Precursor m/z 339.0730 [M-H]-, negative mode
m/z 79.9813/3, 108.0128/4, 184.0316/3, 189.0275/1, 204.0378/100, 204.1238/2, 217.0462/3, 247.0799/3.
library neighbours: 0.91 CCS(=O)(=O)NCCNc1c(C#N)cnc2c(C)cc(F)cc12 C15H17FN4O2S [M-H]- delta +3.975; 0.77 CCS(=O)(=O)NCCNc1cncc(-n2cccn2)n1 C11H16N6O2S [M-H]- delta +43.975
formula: C14H14F2N4O2S
groups: nitrile; sulfonamide; benzene ring; pyridine; aryl fluoride
smiles: N(CCNS(=O)(=O)CC)c1c(C#N)cnc2c(F)cc(F)cc12
instrument: Bruker timsTOF Pro 2
collision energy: 40 eV
ccs: 170.7
